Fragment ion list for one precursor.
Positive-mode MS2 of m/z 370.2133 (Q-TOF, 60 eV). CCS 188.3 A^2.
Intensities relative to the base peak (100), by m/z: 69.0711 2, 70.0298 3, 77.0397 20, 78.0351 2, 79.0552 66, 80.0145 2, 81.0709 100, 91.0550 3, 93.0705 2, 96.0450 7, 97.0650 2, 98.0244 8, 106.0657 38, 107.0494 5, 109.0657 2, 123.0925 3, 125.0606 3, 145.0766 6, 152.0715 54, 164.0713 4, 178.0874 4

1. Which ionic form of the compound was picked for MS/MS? [M+H]+
2. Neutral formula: C21H27N3O3
3. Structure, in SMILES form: Cc1cccnc1CNC(=O)C(CC(C)C)N1C(=O)C2CC=CCC2C1=O
